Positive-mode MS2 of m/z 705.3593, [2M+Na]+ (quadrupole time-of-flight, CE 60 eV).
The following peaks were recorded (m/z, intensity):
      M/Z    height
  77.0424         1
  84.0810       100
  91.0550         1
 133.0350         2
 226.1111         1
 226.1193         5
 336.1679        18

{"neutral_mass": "341.1852", "formula": "C18H23N5O2", "smiles": "C#CCCC1(CCC(=O)N2CCCCC2c2noc(C3CC3)n2)N=N1"}
